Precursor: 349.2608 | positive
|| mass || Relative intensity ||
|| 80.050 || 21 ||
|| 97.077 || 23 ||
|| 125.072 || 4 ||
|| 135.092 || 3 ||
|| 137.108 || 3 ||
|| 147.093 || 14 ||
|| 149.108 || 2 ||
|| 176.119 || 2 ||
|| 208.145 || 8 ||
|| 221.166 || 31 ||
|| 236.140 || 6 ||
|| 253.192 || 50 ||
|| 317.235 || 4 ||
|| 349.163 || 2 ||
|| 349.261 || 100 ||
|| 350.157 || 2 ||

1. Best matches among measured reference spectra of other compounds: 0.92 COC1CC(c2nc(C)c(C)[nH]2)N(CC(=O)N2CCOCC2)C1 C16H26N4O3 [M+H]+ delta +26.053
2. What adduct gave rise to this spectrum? [M+H]+
3. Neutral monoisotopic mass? 348.2525
4. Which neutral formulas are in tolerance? C19H32N4O2 (+2.9 ppm), C16H36N4O2S (-6.8 ppm), C12H29FN10O (+7.3 ppm), C24H32N2 (-8.7 ppm), C17H31F3N4 (+9.9 ppm); 13 CHNOPSFCl formulas within 10 ppm
5. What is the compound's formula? C19H32N4O2
6. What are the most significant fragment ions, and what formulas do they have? 253.192 C14H25N2O2+; 236.140 C12H18N3O2+; 221.166 C13H21N2O+; 208.145 C11H18N3O+; 147.093 C9H11N2+; 125.072 C6H9N2O+; 97.077 C5H9N2+; 80.050 C5H6N+
7. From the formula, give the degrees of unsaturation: 6
8. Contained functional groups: amide; methoxy; tertiary amine; pyrrolidine; imidazole
9. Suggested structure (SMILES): C1CCC(CNC(=O)CN2CC(OC)CC2c2nc(C)c(C)[nH]2)CC1
10. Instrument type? Bruker timsTOF Pro 2
11. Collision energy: 20/40/60 eV combined
12. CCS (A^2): 192.3
